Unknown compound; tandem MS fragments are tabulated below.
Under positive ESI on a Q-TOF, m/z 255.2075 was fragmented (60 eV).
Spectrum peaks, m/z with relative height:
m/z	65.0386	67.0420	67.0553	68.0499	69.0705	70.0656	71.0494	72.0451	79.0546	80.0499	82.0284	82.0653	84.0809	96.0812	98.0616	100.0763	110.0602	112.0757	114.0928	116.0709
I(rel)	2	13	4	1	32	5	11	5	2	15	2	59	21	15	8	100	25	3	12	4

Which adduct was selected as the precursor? [M+H]+. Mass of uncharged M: 254.1994. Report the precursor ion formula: C14H27N2O2+. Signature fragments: 84.0809 = tetrahydropyridinium (piperidine type). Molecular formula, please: C14H26N2O2. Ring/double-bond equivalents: 3. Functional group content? amide, alcohol, tertiary amine, piperidine. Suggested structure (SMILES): NC(=O)C1(O)CCCN(CC2CCCCCC2)C1.
